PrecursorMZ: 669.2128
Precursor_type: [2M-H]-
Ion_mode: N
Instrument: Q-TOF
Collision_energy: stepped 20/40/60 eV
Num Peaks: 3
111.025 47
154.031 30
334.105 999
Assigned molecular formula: C16H18FN3O2S
Key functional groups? amide, phenol, benzene ring, pyrrolidine, thiazole, aryl fluoride
Structure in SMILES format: O=C(NCCc1csc(N2CCCC2)n1)c1ccc(O)cc1F
